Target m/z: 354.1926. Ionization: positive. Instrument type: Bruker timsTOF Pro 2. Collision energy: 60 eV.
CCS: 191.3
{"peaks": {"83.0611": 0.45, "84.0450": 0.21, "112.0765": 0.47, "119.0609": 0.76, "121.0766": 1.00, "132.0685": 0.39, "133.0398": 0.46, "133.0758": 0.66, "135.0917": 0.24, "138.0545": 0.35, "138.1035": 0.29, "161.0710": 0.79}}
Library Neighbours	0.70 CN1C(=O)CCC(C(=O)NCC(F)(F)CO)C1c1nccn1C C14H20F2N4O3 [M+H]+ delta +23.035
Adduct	[M+H]+
Formula	C19H23N5O2
Rdbe	11
Smiles	CCN1C(=O)CC(C(=O)Nc2cccnc2C2CC2)C1c1nccn1C
